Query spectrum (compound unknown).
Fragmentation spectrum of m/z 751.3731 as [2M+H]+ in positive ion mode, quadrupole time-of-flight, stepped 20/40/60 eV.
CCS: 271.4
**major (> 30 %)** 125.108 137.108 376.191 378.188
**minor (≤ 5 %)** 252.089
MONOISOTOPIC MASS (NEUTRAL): 375.1826
What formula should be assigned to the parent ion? C38H53Cl2N10O2+
Determine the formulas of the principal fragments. 137.108 C8H13N2+; 125.108 C7H13N2+
Formula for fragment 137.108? C8H13N2+
Molecular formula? C19H26ClN5O
Sum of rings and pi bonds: 9
Functional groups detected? amide; pyridine; piperidine; pyrazole; aryl chloride
Name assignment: 3-chloro-N-[(1-ethyl-3,5-dimethyl-1H-pyrazol-4-yl)methyl]-5-(piperidine-1-carbonyl)pyridin-2-amine
Which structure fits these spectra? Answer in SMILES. CCn1nc(C)c(CNc2ncc(C(=O)N3CCCCC3)cc2Cl)c1C
